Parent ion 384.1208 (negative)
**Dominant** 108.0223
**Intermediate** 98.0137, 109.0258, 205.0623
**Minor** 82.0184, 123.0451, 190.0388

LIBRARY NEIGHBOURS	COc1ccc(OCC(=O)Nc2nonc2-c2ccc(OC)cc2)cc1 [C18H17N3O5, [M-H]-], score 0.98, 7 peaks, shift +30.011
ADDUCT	[M-H]-
NEUTRAL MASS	385.1274
FORMULA	C19H19N3O6
SMILES	COc1ccc(OCC(=O)Nc2nonc2-c2ccc(OC)c(OC)c2)cc1
INSTRUMENT	Bruker timsTOF Pro 2
COLLISION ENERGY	40 eV
CCS	185.9
